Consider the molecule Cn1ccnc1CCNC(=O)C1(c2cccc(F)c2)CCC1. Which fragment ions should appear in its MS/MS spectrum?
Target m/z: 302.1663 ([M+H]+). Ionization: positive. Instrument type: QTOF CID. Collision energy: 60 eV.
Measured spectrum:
m/z,intensità,assegnazione
109.0452,100,C7H6F+
109.0764,41,C6H9N2+
121.0452,27,C8H6F+
101.0389,19,C8H5+
134.0528,15,C9H7F+
149.0764,8,C10H10F+
83.0291,7,
128.0623,6,
133.0447,6,C9H6F+
129.0696,6,C10H9+
147.0605,5,C10H8F+
Collision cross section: 171.4
